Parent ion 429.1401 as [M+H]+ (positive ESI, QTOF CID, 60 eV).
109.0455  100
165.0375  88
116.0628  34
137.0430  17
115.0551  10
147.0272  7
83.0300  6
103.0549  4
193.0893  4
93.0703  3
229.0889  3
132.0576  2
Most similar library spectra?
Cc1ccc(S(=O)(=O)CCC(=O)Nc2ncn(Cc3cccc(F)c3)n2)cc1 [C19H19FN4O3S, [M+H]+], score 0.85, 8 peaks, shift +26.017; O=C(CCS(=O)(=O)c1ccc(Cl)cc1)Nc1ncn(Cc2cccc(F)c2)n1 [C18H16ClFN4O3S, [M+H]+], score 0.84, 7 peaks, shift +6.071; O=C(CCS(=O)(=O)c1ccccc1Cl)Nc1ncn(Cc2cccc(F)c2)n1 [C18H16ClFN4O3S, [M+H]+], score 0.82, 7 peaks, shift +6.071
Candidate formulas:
C21H21FN4O3S (+2.3 ppm), C10H22Cl2F4N10 (-3.2 ppm), C24H17F5N2 (+3.8 ppm), C16H28Cl2FN4O2P (+4.0 ppm), C20H20F4N2O4 (-7.2 ppm); 234 CHNOPSFCl formulas within 10 ppm
From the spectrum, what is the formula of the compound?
C21H21FN4O3S
For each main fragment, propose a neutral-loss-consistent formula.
109.0455 C7H6F+
What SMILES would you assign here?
c1(F)cccc(Cn2cnc(NC(=O)CCS(=O)(=O)c3ccc4c(c3)CCC4)n2)c1
Proper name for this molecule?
3-(2,3-dihydro-1H-indene-5-sulfonyl)-N-{1-[(3-fluorophenyl)methyl]-1H-1,2,4-triazol-3-yl}propanamide
